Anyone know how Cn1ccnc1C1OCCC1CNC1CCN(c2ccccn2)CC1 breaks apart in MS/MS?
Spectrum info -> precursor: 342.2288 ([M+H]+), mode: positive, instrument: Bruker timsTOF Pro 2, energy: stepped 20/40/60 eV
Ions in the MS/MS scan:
- 78.0347 | 8 C5H4N+,
- 107.0610 | 51 C6H7N2+,
- 121.0768 | 16 C7H9N2+,
- 123.0924 | 6 C7H11N2+,
- 133.0769 | 13 C8H9N2+,
- 135.0923 | 5 C8H11N2+,
- 153.1032 | 42 C8H13N2O+,
- 161.1084 | 23 C10H13N2+,
- 190.1346 | 3 C11H16N3+,
- 194.1296 | 3 C10H16N3O+,
- 342.2297 | 100 C19H28N5O+
Ion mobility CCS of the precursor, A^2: 181.6
